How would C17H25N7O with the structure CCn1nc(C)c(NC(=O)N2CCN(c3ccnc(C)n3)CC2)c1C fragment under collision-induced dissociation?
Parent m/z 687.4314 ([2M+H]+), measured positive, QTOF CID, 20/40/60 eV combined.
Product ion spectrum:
  344.219;100 <C17H26N7O+>
  205.110;2 <C10H13N4O+>
  179.130;11 <C9H15N4+>
  166.098;3 <C8H12N3O+>
  136.088;4 <C7H10N3+>
